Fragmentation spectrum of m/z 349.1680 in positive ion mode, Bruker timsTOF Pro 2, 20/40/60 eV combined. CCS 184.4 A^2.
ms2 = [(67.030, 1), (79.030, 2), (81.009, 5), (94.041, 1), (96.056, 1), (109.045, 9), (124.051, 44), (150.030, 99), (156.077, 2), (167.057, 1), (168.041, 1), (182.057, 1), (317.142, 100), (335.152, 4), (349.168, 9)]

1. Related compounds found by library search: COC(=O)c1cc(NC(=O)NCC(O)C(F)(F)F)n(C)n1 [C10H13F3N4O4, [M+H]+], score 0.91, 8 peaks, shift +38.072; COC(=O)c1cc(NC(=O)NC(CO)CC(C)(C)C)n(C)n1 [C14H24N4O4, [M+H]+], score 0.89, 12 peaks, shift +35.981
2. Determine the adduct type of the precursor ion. [M+H]+
3. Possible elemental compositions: C12H24F4N4OS (+0.1 ppm), C17H21FN4O3 (+2.7 ppm), C12H24N6O4S (+7.9 ppm), C15H21ClN8 (+8.5 ppm); 58 CHNOPSFCl formulas within 10 ppm
4. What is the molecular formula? C17H21FN4O3
5. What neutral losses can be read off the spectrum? CH4O (methanol) to 317.142
6. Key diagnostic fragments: 109.045 = fluorobenzyl
7. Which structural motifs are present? ester, methoxy, urea, benzene ring, pyrazole, aryl fluoride
8. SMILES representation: COC(=O)c1cc(NC(=O)NCC(C)(C)c2ccccc2F)n(C)n1
